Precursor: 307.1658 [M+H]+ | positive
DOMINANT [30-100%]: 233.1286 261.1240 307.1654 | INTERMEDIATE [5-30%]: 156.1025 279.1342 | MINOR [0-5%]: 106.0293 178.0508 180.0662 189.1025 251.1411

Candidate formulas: C16H22N2O4 (+1.8 ppm), C16H25ClF2O (+7.6 ppm), C15H25F2O2P (+8.2 ppm); 25 CHNOPSFCl formulas within 10 ppm. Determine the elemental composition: C16H22N2O4. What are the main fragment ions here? 279.1342 C14H19N2O4+; 261.1240 C14H17N2O3+; 233.1286 C13H17N2O2+; 156.1025 C8H14NO2+. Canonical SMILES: CCOCC1CCN(C(=O)c2ccc(C(=O)OCC)cn2)C1. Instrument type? Bruker timsTOF Pro 2. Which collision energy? 20 eV. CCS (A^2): 177.5.
